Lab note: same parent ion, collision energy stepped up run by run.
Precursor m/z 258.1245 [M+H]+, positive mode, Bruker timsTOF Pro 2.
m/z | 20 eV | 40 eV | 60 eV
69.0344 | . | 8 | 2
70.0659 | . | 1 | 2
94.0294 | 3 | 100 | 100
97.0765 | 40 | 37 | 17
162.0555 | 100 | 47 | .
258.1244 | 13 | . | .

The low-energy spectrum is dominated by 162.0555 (C9H8NO2+), the high-energy spectrum by 94.0294 (C5H4NO+).
Dominant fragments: 162.0555 C9H8NO2+; 97.0765 C5H9N2+; 94.0294 C5H4NO+
Deduce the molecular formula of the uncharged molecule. C14H15N3O2
Give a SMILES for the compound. Cc1ncn(Cc2nc(-c3ccco3)oc2C)c1C
